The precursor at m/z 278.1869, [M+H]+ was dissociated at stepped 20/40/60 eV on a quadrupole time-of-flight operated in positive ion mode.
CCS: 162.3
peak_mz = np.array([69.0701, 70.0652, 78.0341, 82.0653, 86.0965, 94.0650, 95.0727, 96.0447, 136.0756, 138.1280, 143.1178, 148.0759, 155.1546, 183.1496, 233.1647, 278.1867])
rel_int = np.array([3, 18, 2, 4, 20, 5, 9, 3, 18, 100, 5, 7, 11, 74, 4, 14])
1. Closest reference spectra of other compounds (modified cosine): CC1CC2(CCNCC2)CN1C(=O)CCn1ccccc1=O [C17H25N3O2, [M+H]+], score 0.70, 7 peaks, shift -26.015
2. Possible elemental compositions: C12H24FN3O3 (-2.0 ppm), C15H23N3O2 (+2.2 ppm), C14H28ClNO2 (-4.4 ppm); 7 CHNOPSFCl formulas within 10 ppm
3. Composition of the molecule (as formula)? C15H23N3O2
4. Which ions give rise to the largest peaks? 183.1496 C10H19N2O+; 138.1280 C9H16N+; 136.0756 C8H10NO+; 86.0965 C5H12N+; 70.0652 C4H8N+
5. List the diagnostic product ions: 70.0652 = pyrrolinium (proline/pyrrolidine immonium)
6. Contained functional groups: amide; tertiary amine; pyridine; pyrrolidine
7. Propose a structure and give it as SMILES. CCCCC(C(N)=O)N1CCC(Oc2ccccn2)C1
